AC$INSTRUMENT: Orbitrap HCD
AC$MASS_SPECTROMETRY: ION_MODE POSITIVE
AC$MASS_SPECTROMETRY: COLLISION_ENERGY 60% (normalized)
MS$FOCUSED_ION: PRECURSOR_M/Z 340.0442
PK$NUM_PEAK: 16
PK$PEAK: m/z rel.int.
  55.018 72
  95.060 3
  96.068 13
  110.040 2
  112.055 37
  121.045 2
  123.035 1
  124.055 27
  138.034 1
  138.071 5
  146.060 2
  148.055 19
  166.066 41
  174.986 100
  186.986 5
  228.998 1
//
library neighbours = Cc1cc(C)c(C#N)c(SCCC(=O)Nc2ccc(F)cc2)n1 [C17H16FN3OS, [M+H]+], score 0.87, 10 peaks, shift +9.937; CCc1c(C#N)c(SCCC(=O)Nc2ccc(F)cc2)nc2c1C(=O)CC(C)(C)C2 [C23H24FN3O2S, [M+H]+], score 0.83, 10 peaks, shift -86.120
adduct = [M+H]+
formula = C14H15BrFN3O
fragments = 174.986 C5H8BrN2+, 166.066 C9H9FNO+, 55.018 C3H3O+
groups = amide, benzene ring, pyrazole, aryl fluoride, aryl bromide
smiles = Cc1nn(CCC(=O)Nc2ccc(F)cc2)c(C)c1Br
